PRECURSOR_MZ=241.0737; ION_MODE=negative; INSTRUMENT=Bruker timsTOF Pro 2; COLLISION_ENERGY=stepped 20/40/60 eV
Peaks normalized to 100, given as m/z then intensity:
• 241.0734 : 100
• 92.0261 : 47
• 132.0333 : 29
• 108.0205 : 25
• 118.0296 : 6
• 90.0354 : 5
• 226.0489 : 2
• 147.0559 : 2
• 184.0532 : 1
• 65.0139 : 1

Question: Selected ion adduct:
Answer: [M-H]-
Question: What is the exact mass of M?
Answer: 242.0804
Question: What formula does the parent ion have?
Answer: C12H9N4O2-
Question: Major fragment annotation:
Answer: 132.0333 C7H4N2O-
Question: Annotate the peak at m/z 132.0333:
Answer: C7H4N2O-
Question: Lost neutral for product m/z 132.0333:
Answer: C5H5N2O
Question: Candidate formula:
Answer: C12H10N4O2
Question: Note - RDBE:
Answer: 10
Question: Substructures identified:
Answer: methoxy; benzene ring; pyrazole
Question: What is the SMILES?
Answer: COc1ccccc1-c1noc(-c2ccn[nH]2)n1
